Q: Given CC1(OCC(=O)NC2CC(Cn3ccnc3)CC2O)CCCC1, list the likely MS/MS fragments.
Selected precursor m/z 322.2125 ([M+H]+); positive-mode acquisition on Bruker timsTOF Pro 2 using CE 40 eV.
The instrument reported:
strong at m/z 83.086 [C6H11+]	96.081 [C6H10N+]	240.135 [C11H18N3O3+].
medium at m/z 69.045 [C3H5N2+]	76.040 [C2H6NO2+]	79.055 [C6H7+]	97.065 [C6H9O+]	114.092 [C6H12NO+]	154.087 [C8H12NO2+]	172.098 [C8H14NO3+].
weak at m/z 147.093 [C9H11N2+].
Ion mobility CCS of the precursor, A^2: 187.2
